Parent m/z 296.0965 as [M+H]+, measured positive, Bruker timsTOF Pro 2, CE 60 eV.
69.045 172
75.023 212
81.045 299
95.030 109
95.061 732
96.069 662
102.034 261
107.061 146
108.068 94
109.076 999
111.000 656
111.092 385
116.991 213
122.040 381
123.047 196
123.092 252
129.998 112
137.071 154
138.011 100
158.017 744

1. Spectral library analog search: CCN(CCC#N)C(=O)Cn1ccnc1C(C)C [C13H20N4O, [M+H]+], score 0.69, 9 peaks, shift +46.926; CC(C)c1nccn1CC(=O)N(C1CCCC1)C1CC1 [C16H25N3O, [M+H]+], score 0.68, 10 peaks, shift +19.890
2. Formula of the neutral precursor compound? C14H15ClFN3O
3. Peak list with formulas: 158.017 C7H6ClFN+; 111.000 C6H4Cl+; 109.076 C6H9N2+; 96.069 C5H8N2+; 95.061 C5H7N2+
4. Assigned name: N-(5-chloro-2-fluorophenyl)-2-[2-(propan-2-yl)-1H-imidazol-1-yl]acetamide
5. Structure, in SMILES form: CC(C)c1nccn1CC(=O)Nc1cc(Cl)ccc1F
